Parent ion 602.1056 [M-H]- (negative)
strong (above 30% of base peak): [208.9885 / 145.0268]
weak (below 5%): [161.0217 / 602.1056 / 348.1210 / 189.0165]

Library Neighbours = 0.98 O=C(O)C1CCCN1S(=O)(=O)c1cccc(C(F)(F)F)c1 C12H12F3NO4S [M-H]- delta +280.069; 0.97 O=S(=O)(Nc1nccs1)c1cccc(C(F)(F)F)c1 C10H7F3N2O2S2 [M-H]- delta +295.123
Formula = C27H23F6NO6S
Name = Cintirorgon
Smiles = CC(C)(CC1CN(S(=O)(=O)c2cccc(C(F)(F)F)c2)c2cc(-c3cc(F)cc(OC(F)F)c3)ccc2O1)C(=O)O
Instrument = Orbitrap ID-X
Collision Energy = NCE 20/30/60 merged
